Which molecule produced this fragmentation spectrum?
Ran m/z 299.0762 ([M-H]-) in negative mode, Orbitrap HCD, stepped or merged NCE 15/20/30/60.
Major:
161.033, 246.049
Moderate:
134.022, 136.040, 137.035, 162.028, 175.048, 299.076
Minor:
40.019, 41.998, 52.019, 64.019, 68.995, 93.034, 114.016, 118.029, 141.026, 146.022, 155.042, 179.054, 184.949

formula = C12H11F3N4O2
smiles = CN(CCC#N)C(=O)C(=O)Nc1cc(C(F)(F)F)ccn1
